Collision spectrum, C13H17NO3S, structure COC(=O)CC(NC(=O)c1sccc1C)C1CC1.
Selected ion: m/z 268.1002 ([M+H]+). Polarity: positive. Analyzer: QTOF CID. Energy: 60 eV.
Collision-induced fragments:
67.054 ... 0.05
68.979 ... 0.03
85.065 ... 0.12
97.011 ... 0.38
99.007 ... 0.03
99.027 ... 0.03
125.006 ... 1.00
127.002 ... 0.05
CCS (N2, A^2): 157.1
